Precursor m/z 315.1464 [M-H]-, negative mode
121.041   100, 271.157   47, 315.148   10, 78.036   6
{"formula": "C16H20N4O3", "groups": "carboxylic acid, amide, pyridine, pyrazole", "smiles": "CCC(NC(=O)c1cccc(C(=O)O)n1)c1c(C)nn(C)c1C", "instrument": "Bruker timsTOF Pro 2", "collision_energy": "20/40/60 eV combined", "ccs": "182.9"}
